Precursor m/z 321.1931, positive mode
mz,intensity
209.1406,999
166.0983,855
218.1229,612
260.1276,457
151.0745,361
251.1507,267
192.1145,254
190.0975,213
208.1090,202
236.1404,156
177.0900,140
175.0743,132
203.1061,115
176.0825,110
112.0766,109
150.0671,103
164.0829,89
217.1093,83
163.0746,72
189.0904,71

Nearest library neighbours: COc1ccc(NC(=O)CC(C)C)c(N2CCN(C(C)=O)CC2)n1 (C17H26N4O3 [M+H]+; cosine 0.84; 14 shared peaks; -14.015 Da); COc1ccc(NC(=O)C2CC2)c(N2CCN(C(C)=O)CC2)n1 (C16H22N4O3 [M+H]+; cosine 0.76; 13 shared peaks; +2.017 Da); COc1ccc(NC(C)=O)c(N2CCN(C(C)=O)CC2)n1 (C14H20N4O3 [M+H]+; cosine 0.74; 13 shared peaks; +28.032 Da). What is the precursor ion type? [M+H]+. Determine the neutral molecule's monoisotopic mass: 320.1848. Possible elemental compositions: C16H24N4O3 (+3.1 ppm), C10H25N8O2P (+6.3 ppm), C11H24F4N4O2 (+7.1 ppm); 19 CHNOPSFCl formulas within 10 ppm. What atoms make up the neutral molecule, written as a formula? C16H24N4O3. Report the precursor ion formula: C16H25N4O3+. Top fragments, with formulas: 251.1507 C12H19N4O2+, 209.1406 C10H17N4O+, 192.1145 C10H14N3O+, 190.0975 C10H12N3O+, 166.0983 C8H12N3O+. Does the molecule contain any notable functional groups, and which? amide, methoxy, pyridine, piperazine. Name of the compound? N-[2-(4-acetylpiperazin-1-yl)-6-methoxypyridin-3-yl]-2-methylpropanamide. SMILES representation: O(C)c1ccc(NC(=O)C(C)C)c(N2CCN(C(C)=O)CC2)n1. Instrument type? Bruker timsTOF Pro 2. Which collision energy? 40 eV.
